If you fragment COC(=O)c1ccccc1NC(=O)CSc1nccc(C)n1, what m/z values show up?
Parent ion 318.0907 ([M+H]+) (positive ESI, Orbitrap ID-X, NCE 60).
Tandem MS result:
80.049 43
81.057 31
112.021 5
127.032 2
139.032 100
167.028 5
